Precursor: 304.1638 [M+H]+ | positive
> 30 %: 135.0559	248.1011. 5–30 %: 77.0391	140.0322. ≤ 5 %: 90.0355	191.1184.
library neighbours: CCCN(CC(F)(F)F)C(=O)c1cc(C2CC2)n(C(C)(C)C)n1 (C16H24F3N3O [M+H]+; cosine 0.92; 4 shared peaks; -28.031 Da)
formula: C14H20F3N3O
groups: amide; pyrazole; trifluoromethyl
name: 1-tert-butyl-5-cyclopropyl-N-methyl-N-(2,2,2-trifluoroethyl)-1H-pyrazole-3-carboxamide
smiles: C1CC1c1cc(C(=O)N(C)CC(F)(F)F)nn1C(C)(C)C
instrument: Bruker timsTOF Pro 2
collision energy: 20/40/60 eV combined
ccs: 168.7
